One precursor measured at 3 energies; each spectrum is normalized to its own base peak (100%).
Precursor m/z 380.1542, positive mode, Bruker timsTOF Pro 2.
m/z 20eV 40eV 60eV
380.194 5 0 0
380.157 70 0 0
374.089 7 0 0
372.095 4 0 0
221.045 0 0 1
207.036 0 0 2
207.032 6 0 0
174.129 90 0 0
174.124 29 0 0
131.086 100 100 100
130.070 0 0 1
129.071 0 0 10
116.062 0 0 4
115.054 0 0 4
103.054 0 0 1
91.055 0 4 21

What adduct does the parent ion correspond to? [M+H]+
Molecular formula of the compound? C20H21N5OS
Predicted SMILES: c12ccccc1CCCC2N(C)Cc1nnc2n(C)c(=O)c3sccc3n12
